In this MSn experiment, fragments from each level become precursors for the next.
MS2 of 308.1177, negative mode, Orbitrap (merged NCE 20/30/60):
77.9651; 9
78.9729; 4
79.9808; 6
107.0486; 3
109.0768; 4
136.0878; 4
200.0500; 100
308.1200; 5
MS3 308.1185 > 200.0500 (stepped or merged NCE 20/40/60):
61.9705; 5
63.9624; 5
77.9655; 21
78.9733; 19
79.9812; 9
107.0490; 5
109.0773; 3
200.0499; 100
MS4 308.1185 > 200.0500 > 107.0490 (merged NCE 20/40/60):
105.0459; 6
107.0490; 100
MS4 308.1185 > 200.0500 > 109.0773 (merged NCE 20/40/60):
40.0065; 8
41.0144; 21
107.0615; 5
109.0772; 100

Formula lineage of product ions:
C13H18N5O2S- -(C6H8N2)-> C7H10N3O2S- -(C2H5O2S)-> C5H5N3-
C13H18N5O2S- -(C6H8N2)-> C7H10N3O2S- -(CHNO2S)-> C6H9N2-
Q: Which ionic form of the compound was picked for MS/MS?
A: [M-H]-
Q: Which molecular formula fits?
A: C13H19N5O2S
Q: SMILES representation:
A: CCc1cc(CNS(=O)(=O)c2cn3c(n2)CCCC3)[nH]n1
